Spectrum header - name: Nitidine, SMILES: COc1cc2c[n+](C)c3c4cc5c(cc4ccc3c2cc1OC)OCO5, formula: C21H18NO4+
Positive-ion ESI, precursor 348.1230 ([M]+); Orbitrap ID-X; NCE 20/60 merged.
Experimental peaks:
232.076 / 5 | 246.092 / 5 | 260.071 / 4 | 274.087 / 6 | 275.095 / 14
276.103 / 4 | 287.095 / 5 | 290.082 / 20 | 303.090 / 4 | 304.098 / 35
318.077 / 8 | 332.092 / 41 | 348.123 / 100
